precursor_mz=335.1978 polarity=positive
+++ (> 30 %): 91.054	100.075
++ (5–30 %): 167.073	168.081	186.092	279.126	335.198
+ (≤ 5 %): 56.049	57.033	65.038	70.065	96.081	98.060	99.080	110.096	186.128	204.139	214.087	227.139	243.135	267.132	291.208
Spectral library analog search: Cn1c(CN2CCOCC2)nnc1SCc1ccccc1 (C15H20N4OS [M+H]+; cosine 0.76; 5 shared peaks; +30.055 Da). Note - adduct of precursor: [M+H]+. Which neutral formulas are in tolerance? C18H26N2O4 (+3.8 ppm), C18H26F4O (-4.4 ppm), C16H28F2N2OS (+4.4 ppm), C8H25ClF2N10 (-4.5 ppm); 14 CHNOPSFCl formulas within 5 ppm. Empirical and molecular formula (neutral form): C18H26N2O4. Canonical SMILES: O=C(OCc1ccccc1)N1CCCC(O)(CN2CCOCC2)C1. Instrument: Orbitrap ID-X. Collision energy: merged NCE 20/30/60.
